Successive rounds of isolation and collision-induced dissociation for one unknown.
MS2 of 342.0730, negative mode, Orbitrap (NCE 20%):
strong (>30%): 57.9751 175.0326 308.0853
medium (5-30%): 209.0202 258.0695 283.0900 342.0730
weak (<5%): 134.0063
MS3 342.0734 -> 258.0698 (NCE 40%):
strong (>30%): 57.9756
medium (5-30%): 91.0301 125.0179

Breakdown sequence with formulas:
C17H16N3OS2- -(C4H4S)-> C13H12N3OS-
adduct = [M-H]-
formula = C17H17N3OS2
smiles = C1(=S)NC(C)=C(C(=O)Nc2ccccc2C)C(c2cccs2)N1
name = 6-methyl-N-(2-methylphenyl)-4-(2-thienyl)-2-thioxo-1,2,3,4-tetrahydro-5-pyrimidinecarboxamide
